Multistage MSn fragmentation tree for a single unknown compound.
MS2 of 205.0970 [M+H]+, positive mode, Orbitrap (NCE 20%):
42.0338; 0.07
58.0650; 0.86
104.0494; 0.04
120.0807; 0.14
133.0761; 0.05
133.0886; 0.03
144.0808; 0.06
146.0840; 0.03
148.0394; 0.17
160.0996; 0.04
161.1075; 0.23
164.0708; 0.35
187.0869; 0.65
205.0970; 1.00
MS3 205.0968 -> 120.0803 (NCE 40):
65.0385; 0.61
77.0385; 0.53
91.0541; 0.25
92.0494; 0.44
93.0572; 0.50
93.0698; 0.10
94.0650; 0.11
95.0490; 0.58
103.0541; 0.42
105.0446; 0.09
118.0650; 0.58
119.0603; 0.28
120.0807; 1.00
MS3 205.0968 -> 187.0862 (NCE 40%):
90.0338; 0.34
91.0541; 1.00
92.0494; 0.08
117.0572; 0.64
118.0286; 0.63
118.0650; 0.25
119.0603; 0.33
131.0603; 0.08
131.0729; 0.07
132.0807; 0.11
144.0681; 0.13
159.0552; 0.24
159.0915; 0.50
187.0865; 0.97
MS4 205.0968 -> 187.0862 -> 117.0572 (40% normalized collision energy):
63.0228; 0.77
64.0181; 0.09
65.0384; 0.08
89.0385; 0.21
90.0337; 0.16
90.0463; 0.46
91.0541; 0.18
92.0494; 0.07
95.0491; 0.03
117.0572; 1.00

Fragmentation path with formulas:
C11H13N2O2+ -(C3H3NO2)-> C8H10N+
C11H13N2O2+ -(H2O)-> C11H11N2O+ -(C3H4NO)-> C8H7N+
Candidate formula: C11H12N2O2. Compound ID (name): 4-(3-methyl-4,5-dihydro-1H-pyrazol-1-yl)benzoic acid. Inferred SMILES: CC1=NN(c2ccc(C(=O)O)cc2)CC1.
